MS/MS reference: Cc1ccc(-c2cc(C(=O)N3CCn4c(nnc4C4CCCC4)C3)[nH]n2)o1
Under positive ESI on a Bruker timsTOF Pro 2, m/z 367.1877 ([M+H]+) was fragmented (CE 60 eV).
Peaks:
'65.0397': 5 / '69.0714': 6 / '91.0550': 14 / '92.0501': 4 / '96.0811': 16 / '105.0449': 8 / '119.0496': 58 / '120.0446': 100 / '133.0400': 9 / '138.1035': 5 / '147.0541': 3 / '150.1020': 22 / '151.1101': 3 / '175.0505': 68 / '177.1152': 3 / '193.1448': 15
